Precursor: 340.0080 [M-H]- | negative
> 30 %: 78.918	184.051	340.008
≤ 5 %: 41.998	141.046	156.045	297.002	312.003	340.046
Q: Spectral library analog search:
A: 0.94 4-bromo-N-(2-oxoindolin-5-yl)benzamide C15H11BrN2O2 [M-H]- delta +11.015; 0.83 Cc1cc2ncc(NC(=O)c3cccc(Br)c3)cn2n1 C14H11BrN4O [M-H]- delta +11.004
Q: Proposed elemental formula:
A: C16H12BrN3O
Q: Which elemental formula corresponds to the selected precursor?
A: C16H11BrN3O-
Q: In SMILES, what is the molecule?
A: O=C(Nc1ccc(-c2ccn[nH]2)cc1)c1ccc(Br)cc1
Q: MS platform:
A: Orbitrap ID-X
Q: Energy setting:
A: merged NCE 20/45/60
